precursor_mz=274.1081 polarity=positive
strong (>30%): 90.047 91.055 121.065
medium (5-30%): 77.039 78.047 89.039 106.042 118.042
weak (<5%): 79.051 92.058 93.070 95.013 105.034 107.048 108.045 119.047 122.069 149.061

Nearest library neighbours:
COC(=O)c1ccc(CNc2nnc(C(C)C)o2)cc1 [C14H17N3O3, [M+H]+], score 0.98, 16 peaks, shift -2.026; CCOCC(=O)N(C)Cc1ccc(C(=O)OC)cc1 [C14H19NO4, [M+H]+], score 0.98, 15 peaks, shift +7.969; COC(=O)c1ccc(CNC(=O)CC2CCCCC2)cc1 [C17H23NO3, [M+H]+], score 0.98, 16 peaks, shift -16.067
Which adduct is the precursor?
[M+H]+
Formula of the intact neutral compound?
C15H15NO4
What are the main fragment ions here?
121.065 C8H9O+, 91.055 C7H7+, 90.047 C7H6+
Neutral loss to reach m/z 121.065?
C7H7NO3
functional_groups:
ester; amide; methoxy; benzene ring; furan
Deduced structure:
COC(=O)c1ccc(CN(C)C(=O)c2ccco2)cc1
MS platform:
Bruker timsTOF Pro 2
CE:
60 eV
Collision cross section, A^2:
162.8
